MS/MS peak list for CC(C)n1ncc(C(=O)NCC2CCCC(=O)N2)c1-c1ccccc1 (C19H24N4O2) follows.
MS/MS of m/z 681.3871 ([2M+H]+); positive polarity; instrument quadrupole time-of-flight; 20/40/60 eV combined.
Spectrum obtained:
171.0561  0.14 [C10H7N2O+] | 213.1031  1.00 [C13H13N2O+] | 323.1866  0.15 [C19H23N4O+] | 341.1977  0.80 [C19H25N4O2+]
CCS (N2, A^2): 259.1
